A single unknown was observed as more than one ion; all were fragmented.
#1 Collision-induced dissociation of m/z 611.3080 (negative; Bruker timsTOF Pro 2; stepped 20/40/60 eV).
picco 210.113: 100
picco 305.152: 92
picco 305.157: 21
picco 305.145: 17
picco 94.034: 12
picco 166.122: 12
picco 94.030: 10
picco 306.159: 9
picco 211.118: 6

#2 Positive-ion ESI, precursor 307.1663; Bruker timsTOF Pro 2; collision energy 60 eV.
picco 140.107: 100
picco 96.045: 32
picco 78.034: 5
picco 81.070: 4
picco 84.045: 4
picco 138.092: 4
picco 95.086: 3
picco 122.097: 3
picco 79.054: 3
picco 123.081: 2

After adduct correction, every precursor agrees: 306.1576 from 611.3080 as [2M-H]-; 306.1590 from 307.1663 as [M+H]+.
Formula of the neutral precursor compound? C16H22N2O4. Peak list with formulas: from the [2M-H]- precursor, 305.152 C16H21N2O4-, 210.113 C11H16NO3-, 166.122 C10H16NO-, 94.030 C5H4NO-. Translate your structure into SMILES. O=C(O)CCC1CCCCN1C(=O)CCn1ccccc1=O.
